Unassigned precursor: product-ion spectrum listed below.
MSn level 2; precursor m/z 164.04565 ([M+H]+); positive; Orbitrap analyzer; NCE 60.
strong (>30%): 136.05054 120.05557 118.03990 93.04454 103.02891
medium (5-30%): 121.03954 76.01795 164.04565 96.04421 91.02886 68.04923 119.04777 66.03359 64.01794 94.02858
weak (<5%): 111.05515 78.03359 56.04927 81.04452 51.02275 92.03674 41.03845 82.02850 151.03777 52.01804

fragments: 136.05054 C6H6N3O+; 120.05557 C6H6N3+; 119.04777 C6H5N3+; 118.03990 C6H4N3+; 103.02891 C6H3N2+
formula: C7H5N3O2
groups: carboxylic acid, pyridine, imidazole
smiles: O=C(O)c1cnc2nc[nH]c2c1
name: 3H-IMIDAZO[4,5-B]PYRIDINE-6-CARBOXYLIC ACID
